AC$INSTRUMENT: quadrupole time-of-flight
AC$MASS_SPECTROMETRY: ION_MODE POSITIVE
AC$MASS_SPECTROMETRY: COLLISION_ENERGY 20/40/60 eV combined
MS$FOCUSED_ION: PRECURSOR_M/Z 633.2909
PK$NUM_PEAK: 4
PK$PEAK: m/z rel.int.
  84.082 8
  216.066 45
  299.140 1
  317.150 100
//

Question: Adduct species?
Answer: [2M+H]+
Question: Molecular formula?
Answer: C17H20N2O4
Question: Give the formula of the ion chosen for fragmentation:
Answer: C34H41N4O8+
Question: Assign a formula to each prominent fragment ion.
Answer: 317.150 C17H21N2O4+; 216.066 C12H10NO3+; 84.082 C5H10N+
Question: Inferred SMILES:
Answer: O=C1CC(Cc2ccc(C(=O)N3CCCC3CO)cc2)C(=O)N1
Question: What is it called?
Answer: 3-({4-[(2R)-2-(hydroxymethyl)pyrrolidine-1-carbonyl]phenyl}methyl)pyrrolidine-2,5-dione
